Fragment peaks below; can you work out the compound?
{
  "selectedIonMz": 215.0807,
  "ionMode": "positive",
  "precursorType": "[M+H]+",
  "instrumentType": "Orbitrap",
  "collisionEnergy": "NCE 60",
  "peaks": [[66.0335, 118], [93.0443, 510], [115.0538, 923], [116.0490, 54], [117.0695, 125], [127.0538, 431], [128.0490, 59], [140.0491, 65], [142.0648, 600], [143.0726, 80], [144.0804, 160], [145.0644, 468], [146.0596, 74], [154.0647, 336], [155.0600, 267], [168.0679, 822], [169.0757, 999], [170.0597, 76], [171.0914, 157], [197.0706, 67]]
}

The [M+H]+ assignment implies a neutral mass of 215.0807 - 1.0073 = 214.0734 Da.
4 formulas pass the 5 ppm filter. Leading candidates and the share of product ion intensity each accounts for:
C7H11ClN6 +0.2 ppm, 10%
C9H14ClF3 -0.9 ppm, 0%
C7H10F4N2O +2.3 ppm, 0%
C12H10N2O2 -3.8 ppm, 100%
The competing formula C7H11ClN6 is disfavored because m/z 169.0757, explained by C12H10N2O2 as C11H9N2+, is not a subformula ion of it.
We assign C12H10N2O2, which fits the MS/MS peaks best (-3.8 ppm; RDBE = 9).
Fragment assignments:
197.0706 C12H9N2O+, loss of water (H2O)
171.0914 C11H11N2+, loss of carbon dioxide (CO2)
170.0597 C11H8NO+, loss of CH3NO
169.0757 C11H9N2+, loss of formic acid (or H2O + CO) (CH2O2)
168.0679 C11H8N2+, loss of CH3O2
154.0647 C11H8N+, loss of CH3NO2
93.0443 C5H5N2+, loss of C7H6O2
The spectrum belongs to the C12H10N2O2 compound Nc1c(C(=O)O)ccnc1-c1ccccc1.
